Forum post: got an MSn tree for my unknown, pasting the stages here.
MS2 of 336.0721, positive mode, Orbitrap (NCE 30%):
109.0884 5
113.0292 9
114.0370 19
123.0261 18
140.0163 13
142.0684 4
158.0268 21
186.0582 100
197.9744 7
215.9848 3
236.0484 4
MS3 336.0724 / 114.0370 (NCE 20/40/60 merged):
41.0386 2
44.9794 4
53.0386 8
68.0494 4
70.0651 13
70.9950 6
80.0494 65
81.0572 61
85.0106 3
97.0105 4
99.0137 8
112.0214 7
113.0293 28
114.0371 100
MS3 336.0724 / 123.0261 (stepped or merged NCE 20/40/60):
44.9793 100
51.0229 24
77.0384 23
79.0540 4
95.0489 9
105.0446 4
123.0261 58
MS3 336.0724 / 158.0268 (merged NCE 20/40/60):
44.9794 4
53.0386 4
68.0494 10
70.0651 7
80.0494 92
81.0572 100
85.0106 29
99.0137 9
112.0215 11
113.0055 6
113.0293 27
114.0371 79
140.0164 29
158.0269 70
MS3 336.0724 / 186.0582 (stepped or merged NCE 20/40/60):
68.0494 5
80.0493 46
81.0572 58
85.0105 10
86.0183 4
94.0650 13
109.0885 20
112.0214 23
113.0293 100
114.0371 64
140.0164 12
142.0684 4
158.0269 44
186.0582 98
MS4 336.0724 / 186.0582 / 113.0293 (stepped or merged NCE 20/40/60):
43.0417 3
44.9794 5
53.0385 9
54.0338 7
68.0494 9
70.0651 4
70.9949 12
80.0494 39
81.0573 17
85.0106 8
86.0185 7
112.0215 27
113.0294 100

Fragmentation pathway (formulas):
C16H18NO3S2+, minus C11H10O3S gives C5H8NS+
C16H18NO3S2+, minus C9H11NO3S gives C7H7S+
C16H18NO3S2+, minus C10H10OS gives C6H8NO2S+
C16H18NO3S2+, minus C8H6OS gives C8H12NO2S+, minus C3H5O2 gives C5H7NS+
adduct: [M+H]+
formula: C16H17NO3S2
smiles: CCOC(=O)c1sc(NC(=O)CSc2ccccc2)cc1C
